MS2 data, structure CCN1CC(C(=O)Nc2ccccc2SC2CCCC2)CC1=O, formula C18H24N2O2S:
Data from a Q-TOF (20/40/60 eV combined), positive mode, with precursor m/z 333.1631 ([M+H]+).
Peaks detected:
+++ over 30%: 84.046 [C4H6NO+] 112.077 [C6H10NO+] 208.044 [C10H10NO2S+] 265.101 [C13H17N2O2S+] 276.106 [C15H18NO2S+] 333.165 [C18H25N2O2S+] | ++ 5 to 30%: 93.058 [C6H7N+] 126.038 [C6H8NS+] 140.071 [C7H10NO2+] 162.038 [C9H8NS+] 190.033 [C10H8NOS+] 194.101 [C11H16NS+] | + up to 5%: 81.046 [C4H5N2+] 84.082 [C5H10N+] 148.022 [C8H6NS+] 247.090 [C13H15N2OS+]
